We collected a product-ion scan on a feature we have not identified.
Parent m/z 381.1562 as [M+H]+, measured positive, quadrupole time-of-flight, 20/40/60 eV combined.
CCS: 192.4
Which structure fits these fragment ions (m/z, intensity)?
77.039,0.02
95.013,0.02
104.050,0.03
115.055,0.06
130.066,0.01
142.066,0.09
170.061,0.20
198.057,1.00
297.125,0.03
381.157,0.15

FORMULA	C20H20N4O4
SMILES	COC1CC(c2nnc(C)o2)N(C(=O)c2ccc(Oc3ccccc3)nc2)C1
